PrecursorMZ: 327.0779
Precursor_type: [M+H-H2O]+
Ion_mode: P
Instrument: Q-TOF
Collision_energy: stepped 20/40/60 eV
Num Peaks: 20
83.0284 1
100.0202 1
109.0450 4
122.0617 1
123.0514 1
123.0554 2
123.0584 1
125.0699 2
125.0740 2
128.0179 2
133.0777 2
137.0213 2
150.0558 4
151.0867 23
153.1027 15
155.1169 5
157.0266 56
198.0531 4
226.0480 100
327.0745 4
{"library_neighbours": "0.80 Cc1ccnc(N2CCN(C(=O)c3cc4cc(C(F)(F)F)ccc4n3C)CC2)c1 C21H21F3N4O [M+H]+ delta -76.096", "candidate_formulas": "C15H15F3N2O2S (+1.6 ppm), C15H18F2N2OS2 (-4.9 ppm), C20H13ClN4 (-4.9 ppm), C17H13F5O2 (-6.9 ppm), C18H12N6S (-9.4 ppm); 110 CHNOPSFCl formulas within 10 ppm", "formula": "C15H15F3N2O2S", "groups": "amide; benzene ring; indole; trifluoromethyl", "smiles": "Cn1c(C(=O)NC2CCS(=O)C2)cc2cc(C(F)(F)F)ccc21"}
